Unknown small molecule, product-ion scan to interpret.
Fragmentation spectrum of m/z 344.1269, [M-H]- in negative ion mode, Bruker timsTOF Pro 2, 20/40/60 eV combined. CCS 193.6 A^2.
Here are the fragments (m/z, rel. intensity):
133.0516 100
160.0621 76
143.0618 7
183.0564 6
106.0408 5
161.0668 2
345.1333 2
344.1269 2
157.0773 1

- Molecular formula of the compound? C18H15N7O
- Assigned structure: O=C(NCc1ccnc2ccccc12)Nc1cccnc1-n1cncn1
- Exam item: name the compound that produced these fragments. 3-[(quinolin-4-yl)methyl]-1-[2-(1H-1,2,4-triazol-1-yl)pyridin-3-yl]urea
